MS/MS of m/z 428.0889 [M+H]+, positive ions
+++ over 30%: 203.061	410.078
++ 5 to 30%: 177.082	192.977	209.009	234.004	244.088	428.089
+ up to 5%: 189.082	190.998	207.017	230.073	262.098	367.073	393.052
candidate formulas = C21H18FN3O2S2 (-1.9 ppm), C15H15ClFN7O5 (+2.1 ppm), C11H20Cl2N9O3P (+2.9 ppm), C17H21ClF3NO4S (-3.7 ppm), C32H10FN (+4.4 ppm); 132 CHNOPSFCl formulas within 5 ppm
formula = C21H18FN3O2S2
precursor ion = C21H19FN3O2S2+
fragments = 410.078 C21H17FN3OS2+; 393.052 C21H14FN2OS2+; 244.088 C13H11FN3O+; 234.004 C11H8NOS2+; 209.009 C10H9OS2+; 203.061 C11H8FN2O+; 192.977 C9H5OS2+; 177.082 C10H10FN2+
neutral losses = H2O (water) to 410.078
groups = amide, alcohol, benzene ring, thiophene, pyrazole, aryl fluoride
smiles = c1cc(-c2cc(C(=O)NCC(O)c3ccc(-c4cccs4)s3)n(C)n2)ccc1F
instrument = Orbitrap ID-X
collision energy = NCE 30%
